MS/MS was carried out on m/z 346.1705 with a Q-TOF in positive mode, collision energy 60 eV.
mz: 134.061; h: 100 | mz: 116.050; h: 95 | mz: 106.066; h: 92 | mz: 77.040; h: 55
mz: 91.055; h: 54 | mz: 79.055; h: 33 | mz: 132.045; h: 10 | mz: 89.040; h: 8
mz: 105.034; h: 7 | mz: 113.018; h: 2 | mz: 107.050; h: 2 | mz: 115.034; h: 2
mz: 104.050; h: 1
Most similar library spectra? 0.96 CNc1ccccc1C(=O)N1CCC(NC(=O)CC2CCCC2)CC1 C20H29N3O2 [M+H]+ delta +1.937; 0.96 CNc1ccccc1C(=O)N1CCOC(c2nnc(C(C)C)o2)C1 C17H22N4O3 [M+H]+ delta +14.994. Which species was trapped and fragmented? [M+H]+. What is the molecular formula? C17H23N5OS. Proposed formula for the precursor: C17H24N5OS+. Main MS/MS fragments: 134.061 C8H8NO+, 116.050 C8H6N+, 106.066 C7H8N+, 91.055 C7H7+, 77.040 C6H5+. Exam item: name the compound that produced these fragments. 2-[4-(3-ethyl-1,2,4-thiadiazol-5-yl)-1,4-diazepane-1-carbonyl]-N-methylaniline. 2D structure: CCc1nsc(N2CCCN(C(=O)c3ccccc3NC)CC2)n1.
